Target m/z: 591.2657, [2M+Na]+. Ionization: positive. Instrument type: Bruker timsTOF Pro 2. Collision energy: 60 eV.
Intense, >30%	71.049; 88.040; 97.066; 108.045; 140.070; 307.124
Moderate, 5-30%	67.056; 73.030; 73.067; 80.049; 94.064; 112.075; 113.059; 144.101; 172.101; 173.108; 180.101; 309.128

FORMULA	C13H20N2O5
RDBE	5
GROUPS	amide, methoxy, pyrrolidine
SMILES	COCc1cc(C(=O)N2CC(OC)CC2COC)no1
